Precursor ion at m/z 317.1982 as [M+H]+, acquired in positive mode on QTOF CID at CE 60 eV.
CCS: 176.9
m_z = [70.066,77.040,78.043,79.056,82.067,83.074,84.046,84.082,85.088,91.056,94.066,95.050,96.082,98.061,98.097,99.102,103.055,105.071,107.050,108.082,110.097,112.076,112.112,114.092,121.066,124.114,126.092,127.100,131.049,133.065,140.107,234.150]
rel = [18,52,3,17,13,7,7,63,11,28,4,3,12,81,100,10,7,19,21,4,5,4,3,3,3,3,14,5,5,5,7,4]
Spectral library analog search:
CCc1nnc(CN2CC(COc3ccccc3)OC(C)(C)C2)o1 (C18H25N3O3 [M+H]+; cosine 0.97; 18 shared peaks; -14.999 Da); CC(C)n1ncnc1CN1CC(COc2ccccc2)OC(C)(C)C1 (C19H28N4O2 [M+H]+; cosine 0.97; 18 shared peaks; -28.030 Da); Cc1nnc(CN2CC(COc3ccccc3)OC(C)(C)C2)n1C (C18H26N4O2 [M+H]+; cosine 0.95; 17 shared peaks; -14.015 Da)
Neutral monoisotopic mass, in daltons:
316.1899
Identify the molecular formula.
C17H24N4O2
Can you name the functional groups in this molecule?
tertiary amine; benzene ring; morpholine
Output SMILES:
Cn1cnnc1CN1CC(COc2ccccc2)OC(C)(C)C1
